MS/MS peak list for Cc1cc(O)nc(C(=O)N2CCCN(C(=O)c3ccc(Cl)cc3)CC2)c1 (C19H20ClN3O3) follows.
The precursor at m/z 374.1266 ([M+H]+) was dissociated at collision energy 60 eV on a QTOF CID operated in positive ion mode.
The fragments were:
74.016/0.03;75.023/0.09;80.051/0.04;108.045/0.13;111.000/1.00;138.996/0.99
